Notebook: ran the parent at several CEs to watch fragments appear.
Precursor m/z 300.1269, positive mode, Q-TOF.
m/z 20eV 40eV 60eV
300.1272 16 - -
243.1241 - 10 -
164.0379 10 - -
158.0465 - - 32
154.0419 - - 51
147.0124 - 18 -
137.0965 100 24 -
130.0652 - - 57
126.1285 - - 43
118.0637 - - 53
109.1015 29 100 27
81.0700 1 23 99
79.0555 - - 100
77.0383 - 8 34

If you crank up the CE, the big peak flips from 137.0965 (C9H13O+) to 79.0555 (C6H7+).
Name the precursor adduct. [M+H-H2O]+. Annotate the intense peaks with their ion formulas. 164.0379 C5H10NO3S+, 137.0965 C9H13O+, 126.1285 C8H16N+, 118.0637 C8H8N+, 109.1015 C8H13+, 81.0700 C6H9+, 79.0555 C6H7+, 77.0383 C6H5+. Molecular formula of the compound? C14H23NO5S. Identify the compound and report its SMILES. C1CCC(C(CNC(=O)C2CCCS2(=O)=O)C(=O)O)CC1.
